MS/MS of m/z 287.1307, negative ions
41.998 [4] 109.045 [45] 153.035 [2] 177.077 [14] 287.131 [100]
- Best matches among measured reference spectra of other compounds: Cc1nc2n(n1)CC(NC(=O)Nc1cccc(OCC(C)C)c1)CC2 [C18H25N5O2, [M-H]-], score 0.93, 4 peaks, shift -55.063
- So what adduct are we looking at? [M-H]-
- Molecular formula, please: C15H17FN4O
- Fragment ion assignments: 177.077 C8H9N4O-, 109.045 C7H6F-, 41.998 CNO-
- Can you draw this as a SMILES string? Cc1nc2n(n1)CC(NC(=O)Cc1ccc(F)cc1)CC2
- Instrument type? Orbitrap ID-X
- Energy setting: NCE 20%
